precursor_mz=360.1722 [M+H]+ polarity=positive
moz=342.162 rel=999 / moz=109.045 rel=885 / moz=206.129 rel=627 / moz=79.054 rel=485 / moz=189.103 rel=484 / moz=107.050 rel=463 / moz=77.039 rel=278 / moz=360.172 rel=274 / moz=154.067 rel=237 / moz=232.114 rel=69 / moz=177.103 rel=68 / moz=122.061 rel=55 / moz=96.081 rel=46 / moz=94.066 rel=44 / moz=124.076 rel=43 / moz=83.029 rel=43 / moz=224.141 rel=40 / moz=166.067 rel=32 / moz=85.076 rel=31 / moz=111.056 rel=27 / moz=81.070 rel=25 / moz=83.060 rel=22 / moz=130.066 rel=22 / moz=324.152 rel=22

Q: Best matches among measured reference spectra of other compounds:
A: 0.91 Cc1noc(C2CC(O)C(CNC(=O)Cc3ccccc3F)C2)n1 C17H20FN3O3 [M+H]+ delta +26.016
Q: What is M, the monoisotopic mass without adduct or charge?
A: 359.1645
Q: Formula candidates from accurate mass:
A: C19H22FN3O3 (+1.1 ppm), C22H21N3O2 (+4.3 ppm), C19H25N3O2S (-5.1 ppm), C15H28ClF2NO4 (-7.2 ppm), C17H30NO3PS (-9.7 ppm); 65 CHNOPSFCl formulas within 10 ppm
Q: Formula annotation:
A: C19H22FN3O3
Q: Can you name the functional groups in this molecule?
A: amide; alcohol; benzene ring; aryl fluoride
Q: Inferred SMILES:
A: O=C(Cc1ccccc1F)NCC1CC(c2nc(C3CC3)no2)CC1O
Q: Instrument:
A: Bruker timsTOF Pro 2
Q: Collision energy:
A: 20/40/60 eV combined
Q: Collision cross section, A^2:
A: 182.5
